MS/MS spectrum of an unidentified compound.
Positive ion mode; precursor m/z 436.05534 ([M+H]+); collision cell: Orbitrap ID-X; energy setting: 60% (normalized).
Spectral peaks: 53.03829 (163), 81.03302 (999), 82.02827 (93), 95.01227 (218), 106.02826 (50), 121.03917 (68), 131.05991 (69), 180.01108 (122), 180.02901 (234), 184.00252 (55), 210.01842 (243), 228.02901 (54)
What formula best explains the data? C19H12F3N3O4S
Any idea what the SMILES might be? O=C(c1cc(-c2ccco2)on1)N1CC(Oc2nc3c(C(F)(F)F)cccc3s2)C1
